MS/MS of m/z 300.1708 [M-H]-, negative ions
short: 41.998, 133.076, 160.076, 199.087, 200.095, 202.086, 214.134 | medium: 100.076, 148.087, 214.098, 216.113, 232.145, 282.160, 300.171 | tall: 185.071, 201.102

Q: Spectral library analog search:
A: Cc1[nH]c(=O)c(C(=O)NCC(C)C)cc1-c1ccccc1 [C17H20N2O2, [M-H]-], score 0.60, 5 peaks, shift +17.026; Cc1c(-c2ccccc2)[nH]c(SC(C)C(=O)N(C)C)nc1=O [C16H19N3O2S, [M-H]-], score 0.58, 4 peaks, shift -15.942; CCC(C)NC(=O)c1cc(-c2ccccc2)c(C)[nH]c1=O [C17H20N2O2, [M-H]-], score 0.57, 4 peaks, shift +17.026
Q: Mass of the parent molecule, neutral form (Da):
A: 301.1790
Q: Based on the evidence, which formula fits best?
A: C17H23N3O2
Q: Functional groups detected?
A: amide; benzene ring
Q: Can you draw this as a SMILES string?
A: CCCCC(=O)NN=C(C)c1cccc(NC(=O)C2CC2)c1
Q: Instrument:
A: Orbitrap ID-X
Q: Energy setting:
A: NCE 45
